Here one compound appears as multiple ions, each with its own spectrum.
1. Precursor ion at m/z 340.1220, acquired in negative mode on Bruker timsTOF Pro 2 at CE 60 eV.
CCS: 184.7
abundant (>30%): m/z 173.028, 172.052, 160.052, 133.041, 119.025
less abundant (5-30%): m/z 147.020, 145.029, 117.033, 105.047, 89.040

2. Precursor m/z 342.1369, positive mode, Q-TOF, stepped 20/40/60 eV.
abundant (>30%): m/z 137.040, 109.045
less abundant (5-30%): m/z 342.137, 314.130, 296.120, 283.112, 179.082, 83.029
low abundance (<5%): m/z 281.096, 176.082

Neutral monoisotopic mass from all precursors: 341.1293 from 340.1220 as [M-H]-; 341.1296 from 342.1369 as [M+H]+.
What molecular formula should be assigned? C17H16FN5O2
Annotate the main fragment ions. from the [M-H]- precursor, 172.052 C9H6N3O-, 160.052 C8H6N3O-, 117.033 C8H5O-, 89.040 C7H5-
Molecular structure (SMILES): COc1ccc(NC(=O)c2ccc(C)c(F)c2)cc1-n1nnnc1C
